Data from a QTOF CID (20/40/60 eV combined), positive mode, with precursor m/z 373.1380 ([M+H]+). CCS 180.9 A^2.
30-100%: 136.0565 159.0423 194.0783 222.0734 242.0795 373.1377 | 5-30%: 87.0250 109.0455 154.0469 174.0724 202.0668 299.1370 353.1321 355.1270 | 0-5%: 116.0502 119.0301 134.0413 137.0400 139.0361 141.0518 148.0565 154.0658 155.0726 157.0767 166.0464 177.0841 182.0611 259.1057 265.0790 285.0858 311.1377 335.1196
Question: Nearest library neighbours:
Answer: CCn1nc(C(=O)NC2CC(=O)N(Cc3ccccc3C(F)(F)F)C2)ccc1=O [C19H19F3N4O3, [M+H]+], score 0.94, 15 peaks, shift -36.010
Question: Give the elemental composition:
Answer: C17H19F3N2O4
Question: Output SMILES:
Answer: O=C(NC1CC(=O)N(Cc2ccccc2C(F)(F)F)C1)C(C)(C)C(=O)O
